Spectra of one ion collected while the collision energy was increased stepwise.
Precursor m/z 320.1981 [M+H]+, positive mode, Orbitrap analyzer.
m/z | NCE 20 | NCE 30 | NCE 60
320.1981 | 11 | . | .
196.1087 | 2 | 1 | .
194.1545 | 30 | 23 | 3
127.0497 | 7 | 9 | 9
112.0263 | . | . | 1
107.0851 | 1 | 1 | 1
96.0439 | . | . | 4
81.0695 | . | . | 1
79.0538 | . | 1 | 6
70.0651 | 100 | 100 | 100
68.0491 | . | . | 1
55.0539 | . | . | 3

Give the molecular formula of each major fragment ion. 194.1545 C12H20NO+; 70.0651 C4H8N+
Composition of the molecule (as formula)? C17H25N3O3
Structure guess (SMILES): C1CCCC1CCC(=O)N1CCC(Oc2nccnc2OC)C1
